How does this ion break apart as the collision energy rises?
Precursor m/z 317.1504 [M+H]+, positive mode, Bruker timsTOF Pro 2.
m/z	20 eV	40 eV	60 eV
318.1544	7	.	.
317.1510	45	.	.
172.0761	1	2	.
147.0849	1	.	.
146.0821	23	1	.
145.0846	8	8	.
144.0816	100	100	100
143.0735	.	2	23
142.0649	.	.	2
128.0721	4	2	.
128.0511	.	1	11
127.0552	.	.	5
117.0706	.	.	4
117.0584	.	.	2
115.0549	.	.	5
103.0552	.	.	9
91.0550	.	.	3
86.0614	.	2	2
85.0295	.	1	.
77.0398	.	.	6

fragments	146.0821 C6H12NO3+; 144.0816 C10H10N+; 143.0735 C10H9N+; 128.0511 C9H6N+
formula	C17H20N2O4
smiles	Cn1cc(CC(=O)N2CCOC(CC(=O)O)C2)c2ccccc21
